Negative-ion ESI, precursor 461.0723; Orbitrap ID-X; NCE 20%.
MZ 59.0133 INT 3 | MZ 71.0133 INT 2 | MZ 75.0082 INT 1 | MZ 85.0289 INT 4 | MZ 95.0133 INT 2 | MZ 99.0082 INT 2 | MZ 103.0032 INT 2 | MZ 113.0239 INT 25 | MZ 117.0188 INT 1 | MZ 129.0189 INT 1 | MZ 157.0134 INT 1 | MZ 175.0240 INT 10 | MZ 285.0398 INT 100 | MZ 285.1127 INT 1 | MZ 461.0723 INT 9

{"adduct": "[M-H]-", "candidate_formulas": "C21H18O12 (-0.5 ppm), C27H20Cl2O3 (+1.4 ppm), C16H12F2N10O3S (+2.8 ppm); 212 CHNOPSFCl formulas within 5 ppm", "formula": "C21H18O12", "fragments": "285.0398 C15H9O6-, 175.0240 C6H7O6-, 113.0239 C5H5O3-", "class": "Phenylpropanoids and polyketides / Flavonoids", "np_class": "Shikimates and Phenylpropanoids / Flavonoids", "smiles": "O=C(O)C1OC(Oc2c(-c3ccc(O)cc3)oc3cc(O)cc(O)c3c2=O)C(O)C(O)C1O", "name": "Kaempferol 3-O-glucuronide", "reported_from": "Centella asiatica, Phaseolus vulgaris and others"}
